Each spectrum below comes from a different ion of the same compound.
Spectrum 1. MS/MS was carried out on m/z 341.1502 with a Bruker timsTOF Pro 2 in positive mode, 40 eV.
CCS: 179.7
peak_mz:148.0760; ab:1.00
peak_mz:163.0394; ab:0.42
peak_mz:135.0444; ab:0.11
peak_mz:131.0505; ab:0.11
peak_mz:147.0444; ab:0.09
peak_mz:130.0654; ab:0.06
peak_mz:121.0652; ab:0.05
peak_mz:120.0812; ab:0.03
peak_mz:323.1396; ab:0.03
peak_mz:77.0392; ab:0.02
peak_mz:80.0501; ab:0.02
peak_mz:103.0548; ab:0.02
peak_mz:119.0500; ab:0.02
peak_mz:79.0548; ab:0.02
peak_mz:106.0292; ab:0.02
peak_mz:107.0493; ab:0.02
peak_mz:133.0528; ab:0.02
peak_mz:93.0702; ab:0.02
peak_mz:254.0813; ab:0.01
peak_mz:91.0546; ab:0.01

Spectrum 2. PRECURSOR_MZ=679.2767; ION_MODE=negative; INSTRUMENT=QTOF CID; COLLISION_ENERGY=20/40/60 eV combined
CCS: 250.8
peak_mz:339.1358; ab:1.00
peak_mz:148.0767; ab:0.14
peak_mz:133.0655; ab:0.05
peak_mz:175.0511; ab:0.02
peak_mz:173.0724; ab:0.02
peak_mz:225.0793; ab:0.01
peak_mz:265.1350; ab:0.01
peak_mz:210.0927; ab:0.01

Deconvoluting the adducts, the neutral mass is 340.1429 from 341.1502 as [M+H]+; 340.1420 from 679.2767 as [2M-H]-.
What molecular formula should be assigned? C19H20N2O4. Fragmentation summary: from the [2M-H]- precursor, 339.1358 C19H19N2O4-, 148.0767 C9H10NO-, 133.0655 C9H9O-. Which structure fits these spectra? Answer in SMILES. Cc1cc(C(=O)O)cc(C(=O)N(C)C2CCOC2c2cccnc2)c1.
